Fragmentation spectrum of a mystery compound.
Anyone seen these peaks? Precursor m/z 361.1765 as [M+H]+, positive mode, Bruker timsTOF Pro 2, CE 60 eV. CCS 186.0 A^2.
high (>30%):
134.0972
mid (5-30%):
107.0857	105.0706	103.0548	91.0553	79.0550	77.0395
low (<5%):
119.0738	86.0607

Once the [M+H]+ adduct is accounted for, M = 361.1765 - 1.0073 = 360.1692 Da.
For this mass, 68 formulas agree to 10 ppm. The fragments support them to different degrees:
C12H24N8O3S 0.0 ppm, 100%
C20H20N6O -1.8 ppm, 100%
C19H24N2O5 +1.9 ppm, 100%
On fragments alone C19H24N2O5 and C20H20N6O are a draw. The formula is C19H24N2O5 (+1.9 ppm, RDBE 9).
Peak-by-peak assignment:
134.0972 C9H12N+, loss of C10H13NO5
119.0738 C8H9N+, loss of C11H16NO5
107.0857 C8H11+, loss of C11H14N2O5
105.0706 C8H9+, loss of C11H16N2O5
103.0548 C8H7+, loss of C11H18N2O5
91.0553 C7H7+, loss of C12H18N2O5
77.0395 C6H5+, loss of C13H20N2O5; phenyl
This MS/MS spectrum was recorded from C(=O)(C1CC(=O)N(c2cccc(C)c2C)C1)N1CCOC(CC(=O)O)C1, which has the formula C19H24N2O5.
Stereo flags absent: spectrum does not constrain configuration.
